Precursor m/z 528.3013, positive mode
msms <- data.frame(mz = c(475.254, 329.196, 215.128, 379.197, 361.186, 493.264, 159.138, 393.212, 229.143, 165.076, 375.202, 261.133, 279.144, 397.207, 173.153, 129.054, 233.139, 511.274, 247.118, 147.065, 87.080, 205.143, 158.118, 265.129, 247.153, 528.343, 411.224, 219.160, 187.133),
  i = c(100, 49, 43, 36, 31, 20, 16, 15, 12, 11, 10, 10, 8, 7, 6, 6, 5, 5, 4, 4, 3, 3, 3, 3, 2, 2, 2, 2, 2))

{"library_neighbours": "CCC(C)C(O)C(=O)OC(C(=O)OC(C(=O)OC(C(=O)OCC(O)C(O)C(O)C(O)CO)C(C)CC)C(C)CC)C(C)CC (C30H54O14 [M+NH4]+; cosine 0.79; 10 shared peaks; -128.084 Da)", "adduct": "[M+NH4]+", "candidate_formulas": "C23H42O12 (-0.3 ppm), C18H39FN10O2S2 (-1.6 ppm), C24H46O7S2 (-2.0 ppm), C17H38ClF3N8O4 (+3.5 ppm); 107 CHNOPSFCl formulas within 5 ppm", "formula": "C23H42O12", "precursor_ion": "C23H46NO12+", "fragments": "493.264 C23H41O11+, 475.254 C23H39O10+, 393.212 C18H33O9+, 379.197 C17H31O9+, 361.186 C17H29O8+, 329.196 C17H29O6+, 215.128 C11H19O4+, 159.138 C9H19O2+", "smiles": "CCC(C)C(O)C(=O)OC(C(=O)OC(C(=O)OCC(O)C(O)C(O)C(O)CO)C(C)CC)C(C)C", "instrument": "Orbitrap ID-X", "collision_energy": "15% (normalized)"}
